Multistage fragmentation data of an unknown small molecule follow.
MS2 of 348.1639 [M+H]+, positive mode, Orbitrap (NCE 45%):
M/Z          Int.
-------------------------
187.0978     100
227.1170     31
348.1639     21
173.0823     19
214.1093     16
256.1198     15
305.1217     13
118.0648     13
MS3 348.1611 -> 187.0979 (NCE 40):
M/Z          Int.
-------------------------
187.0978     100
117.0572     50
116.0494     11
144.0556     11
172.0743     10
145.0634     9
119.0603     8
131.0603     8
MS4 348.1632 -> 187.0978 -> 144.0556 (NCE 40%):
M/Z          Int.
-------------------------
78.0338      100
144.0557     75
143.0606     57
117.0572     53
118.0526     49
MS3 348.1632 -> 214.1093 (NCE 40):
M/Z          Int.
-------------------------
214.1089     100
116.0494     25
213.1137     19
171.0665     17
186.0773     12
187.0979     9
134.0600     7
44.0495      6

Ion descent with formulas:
C17H20F2N5O+ -(C7H9F2NO)-> C10H11N4+ -(C2H5N)-> C8H6N3+
C17H20F2N5O+ -(C6H8F2O)-> C11H12N5+
Molecular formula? C17H19F2N5O. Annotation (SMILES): C(=C)CC(F)(F)C(=O)N1CCN(c2cc(-c3cccnc3)[nH]n2)CC1.
